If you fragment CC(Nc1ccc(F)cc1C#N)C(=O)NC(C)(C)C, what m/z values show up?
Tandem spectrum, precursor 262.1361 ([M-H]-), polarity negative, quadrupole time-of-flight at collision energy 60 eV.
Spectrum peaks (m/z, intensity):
74.0034 21 / 88.0193 18 / 90.0341 4 / 108.0263 13 / 110.0415 20 / 115.0310 41 / 120.0253 15 / 134.0425 4 / 135.0367 100 / 141.0454 17 / 159.0356 3 / 174.0219 7
